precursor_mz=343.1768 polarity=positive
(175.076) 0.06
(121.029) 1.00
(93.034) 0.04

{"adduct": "[M+H]+", "formula": "C18H22N4O3", "fragments": "175.076 C11H11O2+, 121.029 C7H5O2+, 93.034 C6H5O+", "smiles": "O=C(c1ccc(OCC2CC2)cc1)N1CCC(O)(Cn2ccnn2)C1", "instrument": "Bruker timsTOF Pro 2", "collision_energy": "40 eV", "ccs": "187.9"}
